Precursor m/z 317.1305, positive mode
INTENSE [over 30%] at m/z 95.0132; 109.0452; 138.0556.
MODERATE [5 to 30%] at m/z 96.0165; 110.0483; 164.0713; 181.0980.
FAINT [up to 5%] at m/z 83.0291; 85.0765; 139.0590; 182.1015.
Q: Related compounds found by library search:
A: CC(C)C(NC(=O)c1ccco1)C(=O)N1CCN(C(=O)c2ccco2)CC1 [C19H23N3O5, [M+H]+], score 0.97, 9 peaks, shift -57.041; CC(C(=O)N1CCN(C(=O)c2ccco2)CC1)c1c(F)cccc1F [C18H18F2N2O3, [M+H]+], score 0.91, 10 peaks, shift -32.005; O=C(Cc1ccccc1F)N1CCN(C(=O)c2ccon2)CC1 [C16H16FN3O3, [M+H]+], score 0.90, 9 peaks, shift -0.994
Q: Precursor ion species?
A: [M+H]+
Q: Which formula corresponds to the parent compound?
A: C17H17FN2O3
Q: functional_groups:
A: amide, benzene ring, piperazine, furan, aryl fluoride
Q: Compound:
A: 2-(2-fluorophenyl)-1-[4-(furan-2-carbonyl)piperazin-1-yl]ethan-1-one
Q: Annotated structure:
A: O=C(Cc1ccccc1F)N1CCN(C(=O)c2ccco2)CC1
Q: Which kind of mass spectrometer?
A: Bruker timsTOF Pro 2
Q: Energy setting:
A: 40 eV
Q: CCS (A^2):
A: 172.4
